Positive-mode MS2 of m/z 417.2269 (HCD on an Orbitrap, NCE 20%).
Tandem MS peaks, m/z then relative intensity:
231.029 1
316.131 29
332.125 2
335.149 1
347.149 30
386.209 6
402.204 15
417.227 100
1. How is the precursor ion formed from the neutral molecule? [M+H]+
2. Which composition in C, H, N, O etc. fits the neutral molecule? C24H32O6
3. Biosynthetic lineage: Shikimates and Phenylpropanoids; Lignans; Dibenzocyclooctadienes lignans
4. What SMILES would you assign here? COc1cc2c(c(OC)c1OC)-c1c(cc(OC)c(OC)c1OC)CC(C)C(C)C2
5. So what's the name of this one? schisandrin A
